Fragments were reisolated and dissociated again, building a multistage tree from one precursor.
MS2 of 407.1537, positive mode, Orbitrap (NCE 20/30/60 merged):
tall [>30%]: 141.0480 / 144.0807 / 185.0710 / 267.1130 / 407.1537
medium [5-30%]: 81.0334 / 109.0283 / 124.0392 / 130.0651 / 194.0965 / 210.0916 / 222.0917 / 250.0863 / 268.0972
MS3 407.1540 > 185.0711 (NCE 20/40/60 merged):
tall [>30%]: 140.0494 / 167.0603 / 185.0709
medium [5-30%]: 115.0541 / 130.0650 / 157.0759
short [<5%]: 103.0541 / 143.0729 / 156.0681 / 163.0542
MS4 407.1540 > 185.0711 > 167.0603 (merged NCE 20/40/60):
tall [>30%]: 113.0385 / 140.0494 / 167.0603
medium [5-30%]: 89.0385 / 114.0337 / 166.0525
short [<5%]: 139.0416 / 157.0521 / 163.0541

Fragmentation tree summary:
C22H23N4O2S+ -(C11H14N2OS)-> C11H9N2O+ -(H2O)-> C11H7N2+
ADDUCT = [M+H]+
FORMULA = C22H22N4O2S
SMILES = Cc1cc(C)nc(SCc2ccc(C(=O)NCCc3c[nH]c4ccccc34)o2)n1
